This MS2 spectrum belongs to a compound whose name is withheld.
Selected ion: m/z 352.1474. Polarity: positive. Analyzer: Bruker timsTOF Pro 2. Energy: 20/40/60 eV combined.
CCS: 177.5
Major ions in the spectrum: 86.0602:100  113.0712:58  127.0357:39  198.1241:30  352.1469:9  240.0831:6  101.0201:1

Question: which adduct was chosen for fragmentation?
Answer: [M+H]+
Question: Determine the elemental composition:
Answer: C17H19F2N3O3
Question: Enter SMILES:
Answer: CC(C)c1nnc(C2COCCN2C(=O)Cc2ccc(F)cc2F)o1
